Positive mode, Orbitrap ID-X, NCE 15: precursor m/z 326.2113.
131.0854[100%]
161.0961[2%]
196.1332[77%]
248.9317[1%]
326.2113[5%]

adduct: [M+H]+
neutral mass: 325.2042
candidate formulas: C21H27NO2 (-0.5 ppm), C13H29ClFN5O (-1.4 ppm), C14H27N7S (-2.6 ppm); 12 CHNOPSFCl formulas within 5 ppm
formula: C21H27NO2
class: Tetralins
smiles: CCc1ccccc1OCC(O)CNC1CCCc2ccccc21
